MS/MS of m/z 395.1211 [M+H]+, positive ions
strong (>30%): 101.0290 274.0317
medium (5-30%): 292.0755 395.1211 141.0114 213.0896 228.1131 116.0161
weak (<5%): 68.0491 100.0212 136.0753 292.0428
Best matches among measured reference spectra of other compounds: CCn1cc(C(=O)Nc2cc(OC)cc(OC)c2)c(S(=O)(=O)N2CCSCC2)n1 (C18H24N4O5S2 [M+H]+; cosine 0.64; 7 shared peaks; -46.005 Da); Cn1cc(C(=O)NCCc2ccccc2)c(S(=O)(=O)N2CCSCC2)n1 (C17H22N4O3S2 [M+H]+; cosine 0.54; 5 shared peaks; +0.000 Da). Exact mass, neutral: 394.1133. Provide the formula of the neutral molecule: C17H22N4O3S2. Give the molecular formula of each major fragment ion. 274.0317 C9H12N3O3S2+; 213.0896 C12H11N3O+; 101.0290 C4H7NS+. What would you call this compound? N-(3,5-DIMETHYLPHENYL)-1-METHYL-3-(THIOMORPHOLINE-4-SULFONYL)-1H-PYRAZOLE-4-CARBOXAMIDE. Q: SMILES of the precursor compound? Cc1cc(C)cc(NC(=O)c2cn(C)nc2S(=O)(=O)N2CCSCC2)c1. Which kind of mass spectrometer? Orbitrap ID-X. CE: merged NCE 20/30/60.
